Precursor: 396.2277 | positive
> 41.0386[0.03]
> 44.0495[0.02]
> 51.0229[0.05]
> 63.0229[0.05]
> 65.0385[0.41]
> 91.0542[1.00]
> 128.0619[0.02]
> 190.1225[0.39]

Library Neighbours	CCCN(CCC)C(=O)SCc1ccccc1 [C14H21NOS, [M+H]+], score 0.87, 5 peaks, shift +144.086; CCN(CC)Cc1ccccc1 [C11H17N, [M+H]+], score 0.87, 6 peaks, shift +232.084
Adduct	[M+H]+
Formula	C23H29N3O3
Fragments	190.1225 C12H16NO+; 91.0542 C7H7+; 65.0385 C5H5+; 63.0229 C5H3+; 51.0229 C4H3+
Smiles	CC(NC(=O)C(c1ccccc1)N1CCC(O)CC1)C(=O)NCc1ccccc1
Instrument	Orbitrap ID-X, MSn scans merged into one pseudo-MS2
Collision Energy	stepped or merged NCE 20/30/40/60
